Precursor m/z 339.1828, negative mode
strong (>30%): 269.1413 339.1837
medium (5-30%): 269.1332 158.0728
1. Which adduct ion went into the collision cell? [M-H]-
2. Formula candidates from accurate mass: C19H24N4O2 (+0.4 ppm), C16H25FN4O3 (-2.9 ppm), C13H26F2N4O4 (-6.3 ppm), C12H29N4O5P (+7.4 ppm); 36 CHNOPSFCl formulas within 10 ppm
3. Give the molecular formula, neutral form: C19H24N4O2
4. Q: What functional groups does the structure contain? amide, benzene ring, piperidine, imidazole
5. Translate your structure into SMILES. CCCC(=O)N1CCCCC1C(=O)Nc1ccc(-c2ncc[nH]2)cc1
6. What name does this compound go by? 1-butanoyl-N-[4-(1H-imidazol-2-yl)phenyl]piperidine-2-carboxamide
7. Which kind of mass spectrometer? Bruker timsTOF Pro 2
8. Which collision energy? 20 eV
9. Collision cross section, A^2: 201.4
